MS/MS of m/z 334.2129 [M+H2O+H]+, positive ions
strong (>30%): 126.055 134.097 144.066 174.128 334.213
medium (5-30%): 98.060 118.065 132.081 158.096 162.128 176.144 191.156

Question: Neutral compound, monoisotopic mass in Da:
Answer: 315.1947
Question: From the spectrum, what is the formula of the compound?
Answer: C18H25N3O2
Question: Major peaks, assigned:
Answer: 191.156 C12H19N2+, 176.144 C12H18N+, 174.128 C12H16N+, 162.128 C11H16N+, 158.096 C11H12N+, 134.097 C9H12N+, 132.081 C9H10N+, 126.055 C6H8NO2+
Question: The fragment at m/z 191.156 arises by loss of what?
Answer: C6H9NO3
Question: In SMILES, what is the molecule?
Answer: CCC1CN(C)c2ccccc2CN1CCN1C(=O)CCC1=O
Question: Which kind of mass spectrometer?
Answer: Bruker timsTOF Pro 2
Question: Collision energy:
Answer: stepped 20/40/60 eV
Question: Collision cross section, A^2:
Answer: 175.8
